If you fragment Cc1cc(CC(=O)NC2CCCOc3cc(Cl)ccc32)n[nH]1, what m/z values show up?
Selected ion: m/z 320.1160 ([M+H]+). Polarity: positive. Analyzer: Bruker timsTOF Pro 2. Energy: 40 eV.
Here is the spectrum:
≤ 5 %: [127.0548, 153.0102, 115.0545, 128.0612, 166.0188]
5–30 %: [117.0702, 141.0106, 153.0471, 140.0823, 131.0499]
> 30 %: [146.0732, 95.0606, 125.0157, 181.0421, 123.0557, 145.0654]
CCS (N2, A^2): 181.3
